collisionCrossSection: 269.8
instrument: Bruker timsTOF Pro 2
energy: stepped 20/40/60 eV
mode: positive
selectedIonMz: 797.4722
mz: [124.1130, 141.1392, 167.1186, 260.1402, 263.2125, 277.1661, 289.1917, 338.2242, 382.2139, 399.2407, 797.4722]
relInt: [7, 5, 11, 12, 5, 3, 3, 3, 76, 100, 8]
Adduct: [2M+H]+
Formula: C22H30N4O3
Smiles: NC(=O)c1c[nH]c(C(=O)N2CCC(C3(NC(=O)CC4CC4C4CC4)CC3)CC2)c1
